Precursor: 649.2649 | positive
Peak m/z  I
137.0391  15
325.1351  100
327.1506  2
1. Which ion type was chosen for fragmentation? [2M+H]+
2. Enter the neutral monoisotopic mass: 324.1274
3. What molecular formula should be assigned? C19H17FN2O2
4. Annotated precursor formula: C38H35F2N4O4+
5. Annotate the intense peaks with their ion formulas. 325.1351 C19H18FN2O2+; 137.0391 C11H5+
6. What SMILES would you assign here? O=C(c1ccc(CF)cc1)N1CCC2(C1)C(=O)Nc1ccccc12
7. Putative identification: 1'-[4-(fluoromethyl)benzoyl]-1,2-dihydrospiro[indole-3,3'-pyrrolidin]-2-one
8. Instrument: Bruker timsTOF Pro 2
9. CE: 20/40/60 eV combined
10. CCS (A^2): 247.6
